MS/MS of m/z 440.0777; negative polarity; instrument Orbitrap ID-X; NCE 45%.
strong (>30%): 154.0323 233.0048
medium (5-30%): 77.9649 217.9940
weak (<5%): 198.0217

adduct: [M-H]-
formula: C18H23N3O4S3
smiles: CN(C)C(=O)c1csc(S(=O)(=O)N2CCC(C(=O)NCc3cccs3)CC2)c1
name: 1-{[4-(DIMETHYLCARBAMOYL)THIOPHEN-2-YL]SULFONYL}-N-[(THIOPHEN-2-YL)METHYL]PIPERIDINE-4-CARBOXAMIDE
